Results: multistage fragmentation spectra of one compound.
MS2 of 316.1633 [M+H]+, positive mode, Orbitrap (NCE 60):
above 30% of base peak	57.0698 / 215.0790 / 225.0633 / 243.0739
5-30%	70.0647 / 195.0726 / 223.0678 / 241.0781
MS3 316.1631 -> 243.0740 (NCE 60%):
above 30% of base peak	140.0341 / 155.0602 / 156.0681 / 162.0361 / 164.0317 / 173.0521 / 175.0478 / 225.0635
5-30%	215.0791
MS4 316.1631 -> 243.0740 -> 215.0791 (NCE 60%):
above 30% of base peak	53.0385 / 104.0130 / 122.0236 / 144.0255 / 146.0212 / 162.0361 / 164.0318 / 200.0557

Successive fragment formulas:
C15H21F3N3O+ -(C4H11N)-> C11H10F3N2O+ -(CO)-> C10H10F3N2+
Q: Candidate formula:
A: C15H20F3N3O
Q: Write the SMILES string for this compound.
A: CC(C)(C)NC(=O)C1CCN(c2cccc(C(F)(F)F)n2)C1
